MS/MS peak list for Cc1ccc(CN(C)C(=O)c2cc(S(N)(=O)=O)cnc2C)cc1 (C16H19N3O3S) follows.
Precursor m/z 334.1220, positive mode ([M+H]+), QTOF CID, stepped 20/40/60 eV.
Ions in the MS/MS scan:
peak,MZ,Relative,Annotation
1,77.039,8,C6H5+
2,79.055,8,C6H7+
3,80.050,3,
4,91.042,4,C6H5N+
5,92.050,3,C6H6N+
6,103.055,7,C8H7+
7,105.070,69,C8H9+
8,111.014,3,C5H5NS+
9,119.037,3,C7H5NO+
10,134.097,36,C9H12N+
11,136.113,2,C9H14N+
12,171.023,23,
13,199.018,27,
14,201.033,32,
15,303.081,3,C15H15N2O3S+
16,334.123,100,C16H20N3O3S+
CCS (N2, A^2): 178.1
